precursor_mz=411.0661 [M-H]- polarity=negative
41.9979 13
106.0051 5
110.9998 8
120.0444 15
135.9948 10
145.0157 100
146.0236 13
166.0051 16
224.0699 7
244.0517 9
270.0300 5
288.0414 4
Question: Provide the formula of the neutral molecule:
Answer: C22H18Cl2N2O2
Question: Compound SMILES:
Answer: O=C(NCc1ccc(Cl)cc1)c1ccccc1C(=O)NCc1ccc(Cl)cc1
Question: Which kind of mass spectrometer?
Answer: Orbitrap ID-X
Question: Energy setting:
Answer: 60% (normalized)
